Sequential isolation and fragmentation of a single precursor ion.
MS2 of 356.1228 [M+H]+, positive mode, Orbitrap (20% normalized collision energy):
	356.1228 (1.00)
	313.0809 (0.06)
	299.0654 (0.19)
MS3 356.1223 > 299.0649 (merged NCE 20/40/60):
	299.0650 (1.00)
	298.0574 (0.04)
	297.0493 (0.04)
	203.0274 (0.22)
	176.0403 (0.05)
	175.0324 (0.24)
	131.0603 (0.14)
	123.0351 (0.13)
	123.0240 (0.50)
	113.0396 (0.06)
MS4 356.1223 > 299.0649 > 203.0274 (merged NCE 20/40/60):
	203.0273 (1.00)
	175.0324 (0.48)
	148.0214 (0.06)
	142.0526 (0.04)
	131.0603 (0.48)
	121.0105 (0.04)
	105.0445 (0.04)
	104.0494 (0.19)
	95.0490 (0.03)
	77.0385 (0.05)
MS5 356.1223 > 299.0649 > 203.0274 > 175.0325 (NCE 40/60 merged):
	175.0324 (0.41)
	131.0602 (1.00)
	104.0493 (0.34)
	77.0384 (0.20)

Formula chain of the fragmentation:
C19H19FN3OS+ -(C3H7N)-> C16H12FN2OS+ -(C6H5F)-> C10H7N2OS+ -(CO)-> C9H7N2S+
1. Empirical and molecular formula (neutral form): C19H18FN3OS
2. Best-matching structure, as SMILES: CCN1CCc2nc3sc(C(=O)c4ccc(F)cc4)c(N)c3cc2C1
